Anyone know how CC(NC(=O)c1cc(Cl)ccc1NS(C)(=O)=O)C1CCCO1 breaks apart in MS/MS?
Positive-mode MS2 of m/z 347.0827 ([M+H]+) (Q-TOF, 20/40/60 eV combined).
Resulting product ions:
81.0701 14
98.0727 16
99.0807 50
116.1075 29
125.0032 14
126.0110 13
138.0109 19
139.0183 22
152.9979 36
154.0054 62
167.0141 11
168.0211 10
170.0230 13
231.9830 44
268.0973 24
347.0830 100
